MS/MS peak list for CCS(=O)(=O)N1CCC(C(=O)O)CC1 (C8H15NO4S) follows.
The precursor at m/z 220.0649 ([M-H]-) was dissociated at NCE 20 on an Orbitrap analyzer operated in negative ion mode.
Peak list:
63.9622:0.03 "O2S-"
93.0012:0.16 "C2H5O2S-"
108.0122:0.03 "C2H6NO2S-"
128.0714:0.53 "C6H10NO2-"
148.0434:0.22 "C5H10NO2S-"
176.0746:0.45 "C7H14NO2S-"
220.0644:1.00 "C8H14NO4S-"
